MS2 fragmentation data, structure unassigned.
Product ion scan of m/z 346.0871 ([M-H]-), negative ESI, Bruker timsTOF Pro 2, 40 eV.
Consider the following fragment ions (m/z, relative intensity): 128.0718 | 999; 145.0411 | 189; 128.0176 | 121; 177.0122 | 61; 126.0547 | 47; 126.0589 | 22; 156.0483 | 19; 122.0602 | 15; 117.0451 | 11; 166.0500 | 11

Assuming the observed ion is [M-H]-, M is 346.0871 + 1.0073 = 347.0944 Da.
Elemental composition C16H17N3O4S (+1.2 ppm, RDBE 10), picked from 86 formulas within 10 ppm.
Reading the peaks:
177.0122 C8H5N2OS-, loss of C8H11NO3
145.0411 C8H5N2O-, loss of C8H11NO3S
128.0718 C6H10NO2-, loss of C10H6N2O2S
128.0176 C5H6NOS-, loss of C11H10N2O3
126.0547 C6H8NO2-, loss of C10H8N2O2S
Proposed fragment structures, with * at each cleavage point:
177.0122 *Sc1nnc(-c2ccccc2)o1
145.0411 *c1nnc(-c2ccccc2)o1
128.0718 *N1CCC(C(=O)O)CC1
126.0547 *N1CCC(C(=O)O)CC1
Annotated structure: 1-{2-[(5-phenyl-1,3,4-oxadiazol-2-yl)sulfanyl]acetyl}piperidine-4-carboxylic acid (C16H17N3O4S), C(=O)(CSc1nnc(-c2ccccc2)o1)N1CCC(C(=O)O)CC1
